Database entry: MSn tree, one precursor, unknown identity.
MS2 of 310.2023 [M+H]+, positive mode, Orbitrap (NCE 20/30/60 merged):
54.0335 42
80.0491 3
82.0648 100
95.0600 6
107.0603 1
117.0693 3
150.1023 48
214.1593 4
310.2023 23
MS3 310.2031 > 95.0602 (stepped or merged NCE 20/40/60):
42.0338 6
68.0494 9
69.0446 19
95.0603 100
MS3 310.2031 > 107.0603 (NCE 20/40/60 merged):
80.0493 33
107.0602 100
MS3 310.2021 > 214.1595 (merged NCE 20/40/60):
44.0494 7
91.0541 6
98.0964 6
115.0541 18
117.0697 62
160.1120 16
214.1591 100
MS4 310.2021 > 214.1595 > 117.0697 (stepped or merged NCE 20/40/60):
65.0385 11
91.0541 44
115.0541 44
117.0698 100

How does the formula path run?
C18H24N5+ -(C13H17N3)-> C5H7N2+
C18H24N5+ -(C12H17N3)-> C6H7N2+
- What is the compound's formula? C18H23N5
- Give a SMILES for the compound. CC(C)c1nc2ccccc2n1C1CN(CCn2cccn2)C1
